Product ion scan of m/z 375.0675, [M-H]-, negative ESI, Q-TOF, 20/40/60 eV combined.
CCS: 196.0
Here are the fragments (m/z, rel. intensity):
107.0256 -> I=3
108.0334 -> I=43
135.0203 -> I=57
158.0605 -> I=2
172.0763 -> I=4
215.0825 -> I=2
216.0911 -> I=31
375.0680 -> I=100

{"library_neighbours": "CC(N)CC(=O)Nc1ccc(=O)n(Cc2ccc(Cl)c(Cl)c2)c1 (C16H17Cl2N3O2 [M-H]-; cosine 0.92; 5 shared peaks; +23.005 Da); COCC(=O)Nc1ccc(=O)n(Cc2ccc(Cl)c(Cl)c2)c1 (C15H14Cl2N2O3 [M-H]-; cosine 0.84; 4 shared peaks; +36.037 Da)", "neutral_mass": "376.0745", "formula": "C19H18Cl2N2O2", "smiles": "O=C(CC1C=CCC1)Nc1ccc(=O)n(Cc2ccc(Cl)c(Cl)c2)c1"}
